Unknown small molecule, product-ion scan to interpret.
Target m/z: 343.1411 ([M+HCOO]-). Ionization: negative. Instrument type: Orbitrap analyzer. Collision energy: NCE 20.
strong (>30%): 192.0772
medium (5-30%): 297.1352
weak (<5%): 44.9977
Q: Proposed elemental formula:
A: C16H18N4O2
Q: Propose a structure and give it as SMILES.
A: Cc1n[nH]c(C)c1NC(=O)C1CC(=O)N(c2ccccc2)C1
